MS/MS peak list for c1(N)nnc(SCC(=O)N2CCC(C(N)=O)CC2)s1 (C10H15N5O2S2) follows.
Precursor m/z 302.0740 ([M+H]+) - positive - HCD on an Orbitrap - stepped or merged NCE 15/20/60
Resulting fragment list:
MAJOR:
98.0349 / 129.1022 [C6H13N2O+] / 173.9792 [C4H4N3OS2+]
MODERATE:
43.0292 / 55.0291 / 62.0184 / 70.0400 / 82.0651 [C5H8N+] / 84.0808 [C5H10N+] / 112.0757 [C6H10NO+] / 302.0746 [C10H16N5O2S2+]
